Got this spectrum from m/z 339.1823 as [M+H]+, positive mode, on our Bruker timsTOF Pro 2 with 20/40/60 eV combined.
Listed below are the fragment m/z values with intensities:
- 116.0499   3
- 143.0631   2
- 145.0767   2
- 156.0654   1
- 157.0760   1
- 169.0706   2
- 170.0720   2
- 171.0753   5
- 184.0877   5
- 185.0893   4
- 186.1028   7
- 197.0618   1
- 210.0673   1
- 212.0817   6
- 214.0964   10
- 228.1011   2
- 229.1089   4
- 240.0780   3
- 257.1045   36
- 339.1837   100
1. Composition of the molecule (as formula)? C19H22N4O2
2. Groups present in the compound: amide; pyridine; furan; pyrazole
3. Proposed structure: Cc1nn(C)c2nc(-c3ccco3)cc(C(=O)NC3CCCCC3)c12
